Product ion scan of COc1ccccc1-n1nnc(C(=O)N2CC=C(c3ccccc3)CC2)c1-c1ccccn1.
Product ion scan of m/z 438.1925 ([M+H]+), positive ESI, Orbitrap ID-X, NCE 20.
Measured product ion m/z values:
129.0701,3 <C10H9+>|143.0854,30 <C11H11+>|157.0646,3 <C11H9O+>|158.0963,10 <C11H12N+>|186.0910,3 <C12H12NO+>|225.1026,14|236.0583,42|238.0739,3|251.0817,63|252.1134,5|253.0973,65|279.0881,61 <C15H11N4O2+>|280.1083,11|287.1184,7|296.1146,9 <C15H14N5O2+>|308.1147,11 <C16H14N5O2+>|382.1913,3|395.1616,2|410.1865,5|438.1929,100 <C26H24N5O2+>
